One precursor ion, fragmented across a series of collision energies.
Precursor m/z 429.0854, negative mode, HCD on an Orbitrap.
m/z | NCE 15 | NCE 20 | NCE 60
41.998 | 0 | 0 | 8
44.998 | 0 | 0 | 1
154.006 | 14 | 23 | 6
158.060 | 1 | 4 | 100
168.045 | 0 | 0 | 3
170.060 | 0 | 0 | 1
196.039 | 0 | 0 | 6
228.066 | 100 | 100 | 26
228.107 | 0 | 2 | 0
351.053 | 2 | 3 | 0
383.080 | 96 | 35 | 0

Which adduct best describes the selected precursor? [M+HCOO]-. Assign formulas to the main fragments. 383.080 C20H16ClN2O4-; 228.066 C13H10NO3-. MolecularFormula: C20H17ClN2O4. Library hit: Rebamipide methyl ester. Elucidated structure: COC(=O)C(Cc1cc(=O)[nH]c2ccccc12)NC(=O)c1ccc(Cl)cc1.
